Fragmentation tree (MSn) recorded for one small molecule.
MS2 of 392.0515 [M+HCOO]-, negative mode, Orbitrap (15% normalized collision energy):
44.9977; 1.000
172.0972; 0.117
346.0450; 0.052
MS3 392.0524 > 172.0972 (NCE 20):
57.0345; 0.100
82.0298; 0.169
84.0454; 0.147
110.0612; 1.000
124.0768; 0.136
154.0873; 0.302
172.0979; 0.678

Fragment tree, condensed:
C15H20BrFNO5- -(C7H6BrFO2)-> C8H14NO3-
1. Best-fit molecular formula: C14H19BrFNO3
2. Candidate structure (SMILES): CC(O)(CN1CC(O)CC1CO)c1ccc(Br)cc1F
